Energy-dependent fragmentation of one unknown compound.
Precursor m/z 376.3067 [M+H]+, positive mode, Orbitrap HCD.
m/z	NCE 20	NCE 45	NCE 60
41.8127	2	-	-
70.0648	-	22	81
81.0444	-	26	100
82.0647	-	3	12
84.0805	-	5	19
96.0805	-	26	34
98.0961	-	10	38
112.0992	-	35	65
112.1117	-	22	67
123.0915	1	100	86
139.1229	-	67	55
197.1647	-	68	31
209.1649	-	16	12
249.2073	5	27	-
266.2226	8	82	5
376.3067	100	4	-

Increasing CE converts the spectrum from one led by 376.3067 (C21H38N5O+) to one led by 81.0444 (C4H5N2+).
1. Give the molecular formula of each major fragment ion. 266.2226 C15H28N3O+, 249.2073 C14H25N4+, 209.1649 C12H21N2O+, 197.1647 C11H21N2O+, 139.1229 C8H15N2+, 123.0915 C7H11N2+, 112.1117 C7H14N+, 112.0992 C6H12N2+
2. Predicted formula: C21H37N5O
3. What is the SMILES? CC(C(=O)N1CCCCCC1)N1CCCN(Cc2nccn2C(C)C)CC1
